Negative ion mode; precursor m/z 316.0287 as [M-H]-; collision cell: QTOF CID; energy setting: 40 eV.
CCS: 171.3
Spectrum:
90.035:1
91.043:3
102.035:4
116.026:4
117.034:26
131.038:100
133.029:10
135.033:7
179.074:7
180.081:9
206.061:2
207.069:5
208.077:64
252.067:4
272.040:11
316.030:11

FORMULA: C15H11NO5S
SMILES: N(c1ccc(C(=O)O)cc1)S(=O)(=O)c1cc2ccccc2o1
NAME: 4-(1-benzofuran-2-sulfonamido)benzoic acid
